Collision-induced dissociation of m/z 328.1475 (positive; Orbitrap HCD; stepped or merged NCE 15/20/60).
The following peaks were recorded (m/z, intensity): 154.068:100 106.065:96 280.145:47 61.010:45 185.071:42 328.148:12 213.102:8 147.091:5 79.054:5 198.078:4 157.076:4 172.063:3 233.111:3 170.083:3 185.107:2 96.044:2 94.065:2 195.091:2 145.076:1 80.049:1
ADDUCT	[M+H]+
FORMULA	C18H21N3OS
SMILES	CSCCC(C(=O)Nc1ccc2c(ccn2C)c1)n1cccc1
